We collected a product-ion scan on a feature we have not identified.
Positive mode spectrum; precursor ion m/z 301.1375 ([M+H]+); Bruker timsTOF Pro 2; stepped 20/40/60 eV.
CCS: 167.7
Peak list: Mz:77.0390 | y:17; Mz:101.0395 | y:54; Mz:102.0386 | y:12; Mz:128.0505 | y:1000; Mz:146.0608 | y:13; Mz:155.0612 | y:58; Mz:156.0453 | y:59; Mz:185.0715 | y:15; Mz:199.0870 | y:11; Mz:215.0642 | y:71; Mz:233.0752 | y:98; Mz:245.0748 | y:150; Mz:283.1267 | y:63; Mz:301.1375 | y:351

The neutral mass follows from [M+H]+ as 301.1375 - 1.0073 = 300.1302 Da.
formula_candidates=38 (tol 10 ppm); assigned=C17H20N2OS; error=+2.0 ppm; rdbe=9
Sub-formulas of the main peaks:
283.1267 C17H19N2S+, loss of water (H2O)
245.0748 C13H13N2OS+, loss of C4H8
233.0752 C12H13N2OS+, loss of C5H8
215.0642 C12H11N2S+, loss of C5H10O
128.0505 C9H6N+, loss of C8H15NOS
We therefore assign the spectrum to CC1(C)CCN(C(=O)c2ccc3ccccc3n2)CCS1, a compound of formula C17H20N2OS.
